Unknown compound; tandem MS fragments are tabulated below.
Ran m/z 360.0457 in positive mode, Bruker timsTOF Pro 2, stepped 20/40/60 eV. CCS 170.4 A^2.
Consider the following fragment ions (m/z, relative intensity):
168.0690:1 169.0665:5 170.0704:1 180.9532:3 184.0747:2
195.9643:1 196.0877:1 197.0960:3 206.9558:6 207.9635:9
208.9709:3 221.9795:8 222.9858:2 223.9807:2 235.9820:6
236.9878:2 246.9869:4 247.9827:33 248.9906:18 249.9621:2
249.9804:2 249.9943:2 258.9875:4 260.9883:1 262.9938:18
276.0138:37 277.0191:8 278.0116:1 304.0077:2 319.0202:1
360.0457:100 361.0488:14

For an [M+H]+ ion, the uncharged species has mass 360.0457 - 1.0073 = 359.0384 Da.
The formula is C15H14BrN5O (+0.7 ppm, RDBE 11).
Working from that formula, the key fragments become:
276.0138 C12H11BrN3+, loss of C3H4N2O
258.9875 C12H8BrN2+, loss of C3H7N3O
247.9827 C10H7BrN3+, loss of C5H8N2O
246.9869 C11H8BrN2+, loss of C4H7N3O
235.9820 C9H7BrN3+, loss of C6H8N2O
208.9709 C8H6BrN2+, loss of C7H9N3O
207.9635 C8H5BrN2+, loss of C7H10N3O
206.9558 C8H4BrN2+, loss of C7H11N3O
Cleavage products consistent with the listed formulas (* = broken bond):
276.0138 *C1CCCN1c1ncnc2ccc(Br)cc12
247.9827 *CCN(*)c1ncnc2ccc(Br)cc12
235.9820 *CN(*)c1ncnc2ccc(Br)cc12
208.9709 *c1ncnc2ccc(Br)cc12
Verdict: Cc1noc(C2CCCN2c2ncnc3ccc(Br)cc23)n1 (formula C15H14BrN5O).
